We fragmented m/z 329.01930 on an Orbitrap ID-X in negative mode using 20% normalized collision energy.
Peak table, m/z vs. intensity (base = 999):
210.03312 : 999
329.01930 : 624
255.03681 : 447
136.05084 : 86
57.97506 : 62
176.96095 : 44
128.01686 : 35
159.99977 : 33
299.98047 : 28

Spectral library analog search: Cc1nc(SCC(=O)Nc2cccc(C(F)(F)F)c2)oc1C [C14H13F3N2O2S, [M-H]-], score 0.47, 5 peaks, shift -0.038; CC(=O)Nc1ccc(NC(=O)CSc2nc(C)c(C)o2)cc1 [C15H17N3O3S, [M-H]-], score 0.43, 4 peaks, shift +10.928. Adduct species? [M-H]-. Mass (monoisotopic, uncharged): 330.0279. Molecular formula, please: C11H14N4O2S3. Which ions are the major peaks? 159.99977 C4H6N3S2-; 128.01686 C5H6NOS-; 57.97506 CNS-. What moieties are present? amide, thioether. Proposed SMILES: c1(SCC(=O)Nc2nnc(SCC)s2)nc(C)c(C)o1.
